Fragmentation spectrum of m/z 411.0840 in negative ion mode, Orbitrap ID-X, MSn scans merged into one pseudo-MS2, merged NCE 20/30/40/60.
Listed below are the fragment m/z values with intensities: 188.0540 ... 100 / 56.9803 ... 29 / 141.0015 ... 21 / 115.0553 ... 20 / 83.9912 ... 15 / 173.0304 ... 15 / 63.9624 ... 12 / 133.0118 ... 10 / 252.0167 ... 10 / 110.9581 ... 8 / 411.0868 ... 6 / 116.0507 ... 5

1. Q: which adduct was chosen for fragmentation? [M-H]-
2. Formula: C21H20N2O3S2
3. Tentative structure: CN(c1ccsc1C(=O)Nc1ccc2c(c1)CCC2)S(=O)(=O)c1ccccc1
